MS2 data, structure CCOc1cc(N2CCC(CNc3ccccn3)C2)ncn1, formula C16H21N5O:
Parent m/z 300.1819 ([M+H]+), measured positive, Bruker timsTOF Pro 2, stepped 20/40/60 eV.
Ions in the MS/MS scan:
  78.034(11) "C5H4N+"
  84.081(6) "C5H10N+"
  107.061(31) "C6H7N2+"
  119.061(8) "C7H7N2+"
  124.051(12) "C5H6N3O+"
  133.077(11) "C8H9N2+"
  134.061(4)
  161.108(9) "C10H13N2+"
  178.098(12) "C9H12N3O+"
  228.114(5)
  272.151(17) "C14H18N5O+"
  300.183(100) "C16H22N5O+"
